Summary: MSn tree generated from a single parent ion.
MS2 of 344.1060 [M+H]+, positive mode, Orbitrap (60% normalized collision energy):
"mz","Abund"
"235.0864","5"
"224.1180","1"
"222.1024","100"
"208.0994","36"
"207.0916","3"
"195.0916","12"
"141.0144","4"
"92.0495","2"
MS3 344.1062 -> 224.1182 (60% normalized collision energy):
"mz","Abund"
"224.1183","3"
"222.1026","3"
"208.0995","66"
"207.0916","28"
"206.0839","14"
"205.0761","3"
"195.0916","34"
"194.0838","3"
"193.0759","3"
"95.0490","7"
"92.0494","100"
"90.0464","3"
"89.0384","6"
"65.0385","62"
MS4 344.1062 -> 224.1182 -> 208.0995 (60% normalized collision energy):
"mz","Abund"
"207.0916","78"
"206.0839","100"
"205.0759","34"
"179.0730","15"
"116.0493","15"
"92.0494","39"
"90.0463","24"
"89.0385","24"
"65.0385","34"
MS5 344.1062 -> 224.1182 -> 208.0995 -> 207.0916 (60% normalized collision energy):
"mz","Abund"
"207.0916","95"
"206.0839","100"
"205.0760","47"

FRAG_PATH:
C17H18N3O3S+ -(C3H4O3S)-> C14H14N3+ -(H2N)-> C14H12N2+ -(H)-> C14H11N2+
{"formula": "C17H17N3O3S", "smiles": "CS(=O)(=O)CC(=O)NCc1ccc(-n2cnc3ccccc32)cc1"}
